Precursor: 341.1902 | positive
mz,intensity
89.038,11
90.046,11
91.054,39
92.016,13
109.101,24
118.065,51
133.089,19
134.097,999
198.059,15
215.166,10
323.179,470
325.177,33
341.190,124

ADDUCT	[M+H]+
FORMULA	C17H28N2O3S
NEUTRAL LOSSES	H2O (water) to 323.179
DIAGNOSTIC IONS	91.054 = benzyl/tropylium
NAME	4-({[1-(1-hydroxycyclohexyl)ethyl]amino}methyl)-N,N-dimethylbenzene-1-sulfonamide
SMILES	CC(NCc1ccc(S(=O)(=O)N(C)C)cc1)C1(O)CCCCC1
INSTRUMENT	Bruker timsTOF Pro 2
COLLISION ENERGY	stepped 20/40/60 eV
CCS	190.2
